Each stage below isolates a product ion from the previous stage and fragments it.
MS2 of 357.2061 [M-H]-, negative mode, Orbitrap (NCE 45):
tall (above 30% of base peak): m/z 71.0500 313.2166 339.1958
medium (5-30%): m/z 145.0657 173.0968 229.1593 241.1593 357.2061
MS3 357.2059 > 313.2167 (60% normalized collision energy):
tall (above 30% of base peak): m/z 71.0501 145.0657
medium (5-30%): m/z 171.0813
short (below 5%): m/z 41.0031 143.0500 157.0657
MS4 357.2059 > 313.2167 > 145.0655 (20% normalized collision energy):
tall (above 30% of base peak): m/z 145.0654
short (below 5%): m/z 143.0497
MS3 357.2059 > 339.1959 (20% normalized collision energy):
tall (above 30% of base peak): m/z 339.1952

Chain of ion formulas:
C22H29O4- -(CO2)-> C21H29O2- -(C11H20O)-> C10H9O-
C22H29O4- -(H2O)-> C22H27O3-
formula	C22H30O4
smiles	CC12CCC(=O)C=C1C=CC1C2CCC2(C)C1CCC2(O)CCC(=O)O
name	Canrenoic acid
